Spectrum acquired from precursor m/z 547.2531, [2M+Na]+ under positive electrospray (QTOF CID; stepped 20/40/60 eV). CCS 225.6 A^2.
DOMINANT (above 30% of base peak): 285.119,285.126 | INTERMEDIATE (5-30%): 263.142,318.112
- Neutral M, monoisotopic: 262.1317
- What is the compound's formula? C14H18N2O3
